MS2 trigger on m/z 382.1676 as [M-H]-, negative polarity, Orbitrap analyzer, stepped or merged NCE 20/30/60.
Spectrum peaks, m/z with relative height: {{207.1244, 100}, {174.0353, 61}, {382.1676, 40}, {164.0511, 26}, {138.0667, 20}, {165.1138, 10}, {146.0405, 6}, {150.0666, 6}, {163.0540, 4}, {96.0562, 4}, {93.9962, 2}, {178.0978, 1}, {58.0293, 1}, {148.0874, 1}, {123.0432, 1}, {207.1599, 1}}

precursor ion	C20H21FN5O2-
formula	C20H22FN5O2
smiles	c1cc(F)cc2[nH]cc(CC(=O)N3CCCC(c4[nH]ncc4NC(C)=O)C3)c12
